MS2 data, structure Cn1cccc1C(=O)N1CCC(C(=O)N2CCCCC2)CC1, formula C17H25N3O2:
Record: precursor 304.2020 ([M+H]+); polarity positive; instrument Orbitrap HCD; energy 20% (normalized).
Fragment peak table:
108.0443 (1.000), 112.0758 (0.023), 195.1492 (0.025), 219.1130 (0.656), 223.1443 (0.999), 304.2022 (0.889)
